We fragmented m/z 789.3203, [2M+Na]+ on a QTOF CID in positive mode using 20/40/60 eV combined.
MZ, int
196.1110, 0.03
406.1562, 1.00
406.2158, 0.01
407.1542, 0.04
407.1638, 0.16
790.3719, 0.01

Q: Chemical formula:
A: C21H25N3O2S
Q: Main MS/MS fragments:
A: 406.1562 C21H25N3NaO2S+
Q: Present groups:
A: urea, benzene ring, thiazole
Q: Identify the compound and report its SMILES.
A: O=C(Nc1ncc(C2CCOCC2)s1)N1CC2(CCC2)C1c1ccccc1
